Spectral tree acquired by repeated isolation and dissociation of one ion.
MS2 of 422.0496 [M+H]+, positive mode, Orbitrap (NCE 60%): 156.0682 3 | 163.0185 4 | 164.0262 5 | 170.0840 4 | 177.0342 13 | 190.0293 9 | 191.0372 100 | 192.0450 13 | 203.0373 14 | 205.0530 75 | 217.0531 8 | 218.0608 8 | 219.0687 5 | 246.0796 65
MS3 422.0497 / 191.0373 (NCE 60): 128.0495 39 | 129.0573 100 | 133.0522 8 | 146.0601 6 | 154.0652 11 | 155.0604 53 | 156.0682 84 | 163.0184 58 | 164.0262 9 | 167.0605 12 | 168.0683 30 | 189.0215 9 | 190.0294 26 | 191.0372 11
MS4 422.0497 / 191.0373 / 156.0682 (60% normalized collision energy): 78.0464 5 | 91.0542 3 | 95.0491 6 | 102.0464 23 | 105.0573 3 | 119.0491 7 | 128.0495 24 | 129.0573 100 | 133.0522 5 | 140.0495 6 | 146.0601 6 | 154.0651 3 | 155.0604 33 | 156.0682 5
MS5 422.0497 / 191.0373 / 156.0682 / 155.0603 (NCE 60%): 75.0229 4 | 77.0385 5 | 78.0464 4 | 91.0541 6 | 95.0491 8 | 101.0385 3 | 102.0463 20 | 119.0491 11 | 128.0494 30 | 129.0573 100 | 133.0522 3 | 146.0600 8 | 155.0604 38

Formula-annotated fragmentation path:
C19H18Cl2N3O2S+, minus C9H10ClNO2S gives C10H8ClN2+, minus Cl gives C10H8N2+, minus H gives C10H7N2+
Molecular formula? C19H17Cl2N3O2S
Into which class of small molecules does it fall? Piperazines
Compound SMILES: O=S(=O)(c1ccc(Cl)cc1)N1CCN(c2ccnc3cc(Cl)ccc23)CC1
